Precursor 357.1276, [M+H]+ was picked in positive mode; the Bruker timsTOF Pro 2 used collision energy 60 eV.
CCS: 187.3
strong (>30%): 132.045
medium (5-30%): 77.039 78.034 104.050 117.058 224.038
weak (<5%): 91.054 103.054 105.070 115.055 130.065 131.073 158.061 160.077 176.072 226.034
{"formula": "C19H20N2O3S", "smiles": "CC1Cc2ccccc2N1C(=O)c1ccc(N2CCCS2(=O)=O)cc1"}
